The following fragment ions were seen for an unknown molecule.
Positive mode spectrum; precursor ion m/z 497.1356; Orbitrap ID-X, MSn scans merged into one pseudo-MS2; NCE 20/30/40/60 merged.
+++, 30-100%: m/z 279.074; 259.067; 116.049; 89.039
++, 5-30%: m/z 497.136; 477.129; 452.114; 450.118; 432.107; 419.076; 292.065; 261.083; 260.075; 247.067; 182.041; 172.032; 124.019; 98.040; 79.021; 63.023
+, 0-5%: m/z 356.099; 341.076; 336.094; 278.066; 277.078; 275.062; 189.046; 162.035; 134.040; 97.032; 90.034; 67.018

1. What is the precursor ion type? [M+H]+
2. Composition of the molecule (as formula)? C24H16F4N6O2
3. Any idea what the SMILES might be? Cc1c(NC(=O)c2cc(C(N)=O)nc3cc(F)ccc23)c(C(F)(F)F)nn1Cc1ccc(C#N)cc1
